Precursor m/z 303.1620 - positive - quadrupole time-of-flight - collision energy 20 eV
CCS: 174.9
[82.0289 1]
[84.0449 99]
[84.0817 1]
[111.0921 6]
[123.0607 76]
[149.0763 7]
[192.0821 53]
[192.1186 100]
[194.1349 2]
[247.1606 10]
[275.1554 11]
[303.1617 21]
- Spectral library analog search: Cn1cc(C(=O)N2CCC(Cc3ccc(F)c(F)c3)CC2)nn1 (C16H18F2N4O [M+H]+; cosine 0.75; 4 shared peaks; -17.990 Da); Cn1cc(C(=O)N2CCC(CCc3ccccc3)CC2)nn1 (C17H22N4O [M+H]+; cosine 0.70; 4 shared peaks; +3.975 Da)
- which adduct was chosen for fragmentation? [M+H]+
- So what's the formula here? C16H19FN4O
- Major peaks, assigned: 192.1186 C12H15FN+, 123.0607 C8H8F+, 84.0449 C4H6NO+
- Compound: 4-(4-fluoro-2-methylphenyl)-1-(1-methyl-1H-1,2,3-triazole-4-carbonyl)piperidine
- Propose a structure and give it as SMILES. c1(C)cc(F)ccc1C1CCN(C(=O)c2cn(C)nn2)CC1
